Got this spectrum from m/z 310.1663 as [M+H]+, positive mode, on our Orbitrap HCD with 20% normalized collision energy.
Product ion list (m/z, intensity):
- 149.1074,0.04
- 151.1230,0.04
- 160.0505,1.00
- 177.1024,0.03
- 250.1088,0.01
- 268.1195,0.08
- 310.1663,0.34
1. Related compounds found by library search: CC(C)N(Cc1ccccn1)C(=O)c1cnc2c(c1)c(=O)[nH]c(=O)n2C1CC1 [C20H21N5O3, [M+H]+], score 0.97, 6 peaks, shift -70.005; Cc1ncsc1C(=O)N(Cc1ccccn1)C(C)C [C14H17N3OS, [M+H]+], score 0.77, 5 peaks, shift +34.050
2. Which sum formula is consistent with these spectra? C17H19N5O
3. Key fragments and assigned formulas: 268.1195 C14H14N5O+, 160.0505 C8H6N3O+, 151.1230 C9H15N2+
4. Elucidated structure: Cc1[nH]nc2ncc(C(=O)N(Cc3ccccn3)C(C)C)cc12
